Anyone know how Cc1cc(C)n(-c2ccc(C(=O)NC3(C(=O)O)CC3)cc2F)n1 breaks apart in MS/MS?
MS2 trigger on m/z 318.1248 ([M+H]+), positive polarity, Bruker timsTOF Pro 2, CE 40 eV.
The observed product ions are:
|| mass || relative abundance ||
|| 135.049 || 6 ||
|| 148.057 || 11 ||
|| 150.068 || 4 ||
|| 176.051 || 4 ||
|| 189.083 || 9 ||
|| 190.091 || 100 ||
|| 216.094 || 3 ||
|| 217.079 || 21 ||
|| 219.093 || 11 ||
|| 235.088 || 5 ||
|| 244.089 || 14 ||
|| 272.121 || 14 ||
|| 274.136 || 12 ||
